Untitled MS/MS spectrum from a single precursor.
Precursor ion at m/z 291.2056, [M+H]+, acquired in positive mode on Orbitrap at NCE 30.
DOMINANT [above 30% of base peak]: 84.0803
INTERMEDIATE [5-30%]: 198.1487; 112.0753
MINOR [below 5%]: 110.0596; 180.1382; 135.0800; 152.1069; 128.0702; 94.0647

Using [M+H]+, the arithmetic 291.2056 - 1.0073 gives 290.1983 Da for M.
Accurate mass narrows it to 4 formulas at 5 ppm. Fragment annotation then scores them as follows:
C12H27ClN6 -0.9 ppm, 75%
C10H23FN8O +1.5 ppm, 86%
C17H26N2O2 -3.8 ppm, 100%
m/z 128.0702 fits C17H26N2O2 (as C6H10NO2+) and rules out C10H23FN8O.
Selected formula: C17H26N2O2 (error -3.8 ppm, RDBE 6).
The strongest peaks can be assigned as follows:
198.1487 C11H20NO2+, loss of C6H7N
112.0753 C6H10NO+, loss of C11H17NO
84.0803 C5H10N+, loss of C12H17NO2; tetrahydropyridinium (piperidine type)
Putative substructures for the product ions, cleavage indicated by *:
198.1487 *C1CCCN(C(=O)C(O)C(C)CC)C1
112.0753 *C(=O)N1CCCC(*)C1
84.0803 *C1CCCN(*)C1
Taken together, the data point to CCC(C)C(O)C(=O)N1CCCC(Nc2ccccc2)C1 (C17H26N2O2).
